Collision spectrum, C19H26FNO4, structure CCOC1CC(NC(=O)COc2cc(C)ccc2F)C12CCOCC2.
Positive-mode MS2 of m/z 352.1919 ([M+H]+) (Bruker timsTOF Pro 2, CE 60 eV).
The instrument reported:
- S over 30%: 77.0391	79.0547	91.0547	105.0703	109.0451
- M 5 to 30%: 93.0704	111.0609	139.0558
